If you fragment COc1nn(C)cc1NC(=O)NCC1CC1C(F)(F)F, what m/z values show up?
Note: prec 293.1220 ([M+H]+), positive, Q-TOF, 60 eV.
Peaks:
ABUNDANT:
77.020 [C3H3F2+]; 83.029 [C5H4F+]; 83.048 [C5H7O+]; 95.024 [C4H3N2O+]; 103.035 [C5H5F2+]; 113.059; 126.067 [C5H8N3O+]; 139.038
LESS ABUNDANT:
69.045 [C3H5N2+]; 80.050 [C5H6N+]; 96.056 [C4H6N3+]; 100.057 [C5H7FN+]; 111.043 [C4H6F3+]; 112.050 [C4H6N3O+]; 123.042 [C5H6F3+]; 154.061 [C6H8N3O2+]
Ion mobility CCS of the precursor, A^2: 164.7
